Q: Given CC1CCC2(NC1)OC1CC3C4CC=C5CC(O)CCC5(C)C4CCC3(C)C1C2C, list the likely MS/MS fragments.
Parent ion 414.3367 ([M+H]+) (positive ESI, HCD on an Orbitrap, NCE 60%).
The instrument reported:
"MZ","Rel. Int."
"70.065","874"
"119.085","584"
"121.101","415"
"133.101","439"
"147.117","506"
"157.101","999"
"159.117","633"
"253.196","506"
